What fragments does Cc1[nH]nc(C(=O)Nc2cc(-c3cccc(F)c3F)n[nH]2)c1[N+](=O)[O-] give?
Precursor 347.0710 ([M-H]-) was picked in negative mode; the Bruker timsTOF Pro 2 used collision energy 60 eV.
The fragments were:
Tall [>30%]: m/z 220.034
Medium [5-30%]: m/z 85.004, 126.031, 137.021
Short [<5%]: m/z 113.019
